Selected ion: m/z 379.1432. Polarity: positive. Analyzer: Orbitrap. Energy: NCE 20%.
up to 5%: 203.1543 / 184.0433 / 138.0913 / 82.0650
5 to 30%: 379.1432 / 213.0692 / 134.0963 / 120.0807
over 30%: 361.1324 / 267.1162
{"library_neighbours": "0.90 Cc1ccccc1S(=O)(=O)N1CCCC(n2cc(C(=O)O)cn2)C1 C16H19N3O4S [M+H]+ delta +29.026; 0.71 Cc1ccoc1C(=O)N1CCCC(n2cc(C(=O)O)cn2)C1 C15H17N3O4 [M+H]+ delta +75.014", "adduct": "[M+H]+", "neutral_mass": "378.1362", "candidate_formulas": "C17H22N4O4S (-0.7 ppm), C19H23ClF4O (-3.8 ppm), C14H29ClF2N2OS2 (-4.9 ppm); 65 CHNOPSFCl formulas within 5 ppm", "formula": "C17H22N4O4S", "precursor_ion": "C17H23N4O4S+", "smiles": "CN(C)c1cccc(S(=O)(=O)N2CCCC(n3cc(C(=O)O)cn3)C2)c1"}
